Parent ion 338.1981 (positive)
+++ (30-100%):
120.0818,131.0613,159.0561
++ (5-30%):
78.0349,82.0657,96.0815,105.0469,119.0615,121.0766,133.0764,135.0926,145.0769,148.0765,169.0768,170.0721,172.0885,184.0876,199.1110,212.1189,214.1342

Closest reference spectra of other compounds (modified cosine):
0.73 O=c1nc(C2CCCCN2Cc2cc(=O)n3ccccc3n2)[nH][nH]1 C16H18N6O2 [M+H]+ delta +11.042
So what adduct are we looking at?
[M+H]+
Formula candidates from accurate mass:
C19H23N5O (+1.7 ppm), C15H28FNO6 (+2.2 ppm), C14H29FN3O3P (-6.6 ppm), C16H27N5OS (-8.3 ppm), C19H28FNOS (+9.7 ppm); 23 CHNOPSFCl formulas within 10 ppm
Candidate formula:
C19H23N5O
Which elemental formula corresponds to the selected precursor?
C19H24N5O+
Major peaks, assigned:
172.0885 C10H10N3+, 159.0561 C9H7N2O+, 145.0769 C9H9N2+, 133.0764 C8H9N2+, 131.0613 C8H7N2+, 120.0818 C8H10N+, 105.0469 C6H5N2+, 78.0349 C5H4N+
What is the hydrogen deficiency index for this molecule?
11
Proper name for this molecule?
2-({2-[(3,5-dimethyl-1H-pyrazol-1-yl)methyl]pyrrolidin-1-yl}methyl)-4H-pyrido[1,2-a]pyrimidin-4-one
Structure, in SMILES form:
Cc1cc(C)n(CC2CCCN2Cc2cc(=O)n3ccccc3n2)n1
Instrument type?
Bruker timsTOF Pro 2
CE:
60 eV
CCS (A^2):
179.4
